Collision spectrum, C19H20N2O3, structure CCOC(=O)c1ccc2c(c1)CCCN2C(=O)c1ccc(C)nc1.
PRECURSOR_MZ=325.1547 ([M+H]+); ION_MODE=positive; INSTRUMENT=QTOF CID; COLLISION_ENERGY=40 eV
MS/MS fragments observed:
92.0505 23
94.0658 12
120.0452 100
122.0607 87
251.1189 35
269.0932 12
279.1134 43
297.1244 30
Collision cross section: 184.7
